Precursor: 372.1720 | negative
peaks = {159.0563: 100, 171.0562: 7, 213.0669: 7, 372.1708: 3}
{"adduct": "[M-H]-", "formula": "C23H23N3O2", "fragments": "213.0669 C12H9N2O2-; 171.0562 C10H7N2O-; 159.0563 C9H7N2O-", "smiles": "O=C(CCCc1nc2ccccc2c(=O)[nH]1)N1Cc2ccccc2C2(CC2)C1", "instrument": "Bruker timsTOF Pro 2", "collision_energy": "40 eV", "ccs": "192.4"}
